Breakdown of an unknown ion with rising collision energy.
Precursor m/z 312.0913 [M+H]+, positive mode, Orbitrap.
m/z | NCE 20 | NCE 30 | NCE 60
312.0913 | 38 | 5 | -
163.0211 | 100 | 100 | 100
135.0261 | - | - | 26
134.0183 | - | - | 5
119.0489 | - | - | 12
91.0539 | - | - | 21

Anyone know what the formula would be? C15H13N5OS. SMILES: n1cnc2nc(C)cc(NCc3cc(-c4ccco4)cs3)n12.
